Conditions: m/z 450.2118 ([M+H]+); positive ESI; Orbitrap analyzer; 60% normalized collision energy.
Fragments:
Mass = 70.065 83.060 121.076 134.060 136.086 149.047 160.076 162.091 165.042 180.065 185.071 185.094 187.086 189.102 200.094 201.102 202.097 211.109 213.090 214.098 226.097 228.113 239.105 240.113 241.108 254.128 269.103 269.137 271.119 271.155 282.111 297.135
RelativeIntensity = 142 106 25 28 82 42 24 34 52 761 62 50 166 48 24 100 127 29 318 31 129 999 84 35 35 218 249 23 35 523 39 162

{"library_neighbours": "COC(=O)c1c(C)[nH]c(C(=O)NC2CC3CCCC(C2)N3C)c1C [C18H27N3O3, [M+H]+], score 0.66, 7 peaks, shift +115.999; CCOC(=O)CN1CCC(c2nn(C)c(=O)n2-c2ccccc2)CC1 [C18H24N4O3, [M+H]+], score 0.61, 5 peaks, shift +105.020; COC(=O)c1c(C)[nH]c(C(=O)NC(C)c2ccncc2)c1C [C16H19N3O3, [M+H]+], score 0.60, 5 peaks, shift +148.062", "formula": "C24H27N5O4", "groups": "methoxy, urea, benzene ring, piperazine", "smiles": "COc1ccc(-c2ccc(N3CCN(C(=O)Nc4cc(OC)cc(OC)c4)CC3)nn2)cc1"}
